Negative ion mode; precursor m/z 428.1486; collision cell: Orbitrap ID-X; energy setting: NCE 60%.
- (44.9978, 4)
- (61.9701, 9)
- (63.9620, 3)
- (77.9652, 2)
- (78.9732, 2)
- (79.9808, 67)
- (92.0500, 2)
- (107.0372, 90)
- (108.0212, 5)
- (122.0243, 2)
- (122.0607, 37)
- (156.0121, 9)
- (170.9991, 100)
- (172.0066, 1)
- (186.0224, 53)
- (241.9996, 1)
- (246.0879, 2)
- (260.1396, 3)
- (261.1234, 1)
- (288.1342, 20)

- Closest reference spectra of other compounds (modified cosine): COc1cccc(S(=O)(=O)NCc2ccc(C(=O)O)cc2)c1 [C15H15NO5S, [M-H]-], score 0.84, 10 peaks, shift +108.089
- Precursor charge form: [M+HCOO]-
- Mass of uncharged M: 383.1515
- What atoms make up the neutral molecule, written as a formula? C17H25N3O5S
- Major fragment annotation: 170.9991 C6H5NO3S-, 107.0372 C6H5NO-, 79.9808 H2NO2S-
- RDB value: 7
- What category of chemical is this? Benzenoids > Benzene and substituted derivatives > Benzenesulfonamides
- Propose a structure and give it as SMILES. C=CCN1CCCC1CNC(=O)c1cc(S(N)(=O)=O)cc(OC)c1OC
- Any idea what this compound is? Veralipride
